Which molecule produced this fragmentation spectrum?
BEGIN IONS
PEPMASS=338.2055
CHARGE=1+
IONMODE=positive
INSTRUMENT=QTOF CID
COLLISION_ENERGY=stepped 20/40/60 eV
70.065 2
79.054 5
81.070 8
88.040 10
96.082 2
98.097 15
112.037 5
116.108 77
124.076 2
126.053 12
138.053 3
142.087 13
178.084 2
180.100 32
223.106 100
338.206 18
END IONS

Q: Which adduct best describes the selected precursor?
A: [M+H]+
Q: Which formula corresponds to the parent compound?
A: C15H26F3N3O2
Q: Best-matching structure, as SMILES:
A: O=C(NCC1CCN(CC(F)(F)F)CC1)N1CCCC(CO)C1
